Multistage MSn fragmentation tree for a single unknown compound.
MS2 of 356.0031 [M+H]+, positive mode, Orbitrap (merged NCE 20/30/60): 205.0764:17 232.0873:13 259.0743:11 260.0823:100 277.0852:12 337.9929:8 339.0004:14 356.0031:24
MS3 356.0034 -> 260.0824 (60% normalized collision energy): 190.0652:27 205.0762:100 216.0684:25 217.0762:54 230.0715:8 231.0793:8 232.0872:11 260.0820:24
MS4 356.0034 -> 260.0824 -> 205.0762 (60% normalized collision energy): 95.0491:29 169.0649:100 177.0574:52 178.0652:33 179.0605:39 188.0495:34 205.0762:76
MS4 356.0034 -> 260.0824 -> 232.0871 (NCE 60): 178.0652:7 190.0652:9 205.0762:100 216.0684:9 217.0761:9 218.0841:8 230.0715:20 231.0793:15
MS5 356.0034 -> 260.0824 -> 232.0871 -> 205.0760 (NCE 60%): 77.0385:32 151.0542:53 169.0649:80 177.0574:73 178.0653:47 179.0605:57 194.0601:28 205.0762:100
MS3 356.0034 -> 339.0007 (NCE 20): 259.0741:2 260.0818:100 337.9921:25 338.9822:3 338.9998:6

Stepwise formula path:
C16H11BrN3O2+ -(BrHO)-> C16H10N3O+ -(C2HNO)-> C14H9N2+
C16H11BrN3O2+ -(BrHO)-> C16H10N3O+ -(CO)-> C15H10N3+ -(CHN)-> C14H9N2+
C16H11BrN3O2+ -(HO)-> C16H10BrN3O+
Top-ranked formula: C16H10BrN3O2
SMILES: c1cc2c(-c3[nH]c4ccccc4c3N=O)c(O)[nH]c2cc1Br
